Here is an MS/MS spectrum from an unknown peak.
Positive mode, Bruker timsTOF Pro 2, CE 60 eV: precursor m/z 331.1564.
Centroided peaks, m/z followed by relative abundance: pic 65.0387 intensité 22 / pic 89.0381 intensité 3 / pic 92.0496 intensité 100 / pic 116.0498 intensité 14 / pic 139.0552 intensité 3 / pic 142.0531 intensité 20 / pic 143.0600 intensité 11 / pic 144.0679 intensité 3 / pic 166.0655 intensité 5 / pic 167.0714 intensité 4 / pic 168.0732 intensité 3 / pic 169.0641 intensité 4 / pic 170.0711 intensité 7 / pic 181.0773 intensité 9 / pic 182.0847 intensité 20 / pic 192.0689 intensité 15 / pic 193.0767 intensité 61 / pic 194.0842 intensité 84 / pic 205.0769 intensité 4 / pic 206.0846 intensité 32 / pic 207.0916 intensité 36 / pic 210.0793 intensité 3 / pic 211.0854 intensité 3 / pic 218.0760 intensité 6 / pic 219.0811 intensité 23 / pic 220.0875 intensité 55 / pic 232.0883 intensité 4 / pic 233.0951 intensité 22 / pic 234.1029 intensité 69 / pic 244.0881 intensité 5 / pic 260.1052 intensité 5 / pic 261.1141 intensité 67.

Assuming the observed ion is [M+H]+, M is 331.1564 - 1.0073 = 330.1491 Da.
How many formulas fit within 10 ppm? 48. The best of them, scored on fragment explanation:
C18H23N2O2P -1.8 ppm, 89%
C10H19FN10S -2.3 ppm, 81%
C20H18N4O +3.2 ppm, 98%
C10H16F2N10O +4.4 ppm, 95%
C12H22N6O3S +5.2 ppm, 96%
Best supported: C20H18N4O, mass error +3.2 ppm, RDBE 14.
Fragment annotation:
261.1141 C16H13N4+, loss of C4H6O
207.0916 C14H11N2+, loss of C6H8N2O
206.0846 C14H10N2+, loss of C6H9N2O
194.0842 C13H10N2+, loss of C7H9N2O
193.0767 C13H9N2+, loss of C7H10N2O
182.0847 C12H10N2+, loss of C8H9N2O
65.0387 C5H5+, loss of C15H14N4O
Taken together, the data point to CC(C)n1c(-c2ccc(Oc3cnccn3)cc2)nc2ccccc21 (C20H18N4O).
